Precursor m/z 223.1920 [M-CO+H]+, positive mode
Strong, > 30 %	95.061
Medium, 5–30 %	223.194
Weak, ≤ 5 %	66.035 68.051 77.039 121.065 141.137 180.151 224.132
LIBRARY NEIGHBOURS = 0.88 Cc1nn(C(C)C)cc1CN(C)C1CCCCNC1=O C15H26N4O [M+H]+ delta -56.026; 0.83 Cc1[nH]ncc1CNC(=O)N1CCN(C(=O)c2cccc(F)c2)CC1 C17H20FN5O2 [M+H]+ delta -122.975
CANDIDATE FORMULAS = C13H22N4O (+1.1 ppm), C11H27N2O2P (-5.5 ppm), C12H26O5 (+6.5 ppm); 5 CHNOPSFCl formulas within 10 ppm
FORMULA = C13H22N4O
SMILES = CC(C)CC1C(=O)NCCN1Cc1ccnn1C
NAME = 4-[(1-methyl-1H-pyrazol-5-yl)methyl]-3-(2-methylpropyl)piperazin-2-one
INSTRUMENT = Bruker timsTOF Pro 2
COLLISION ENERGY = stepped 20/40/60 eV
CCS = 152.5
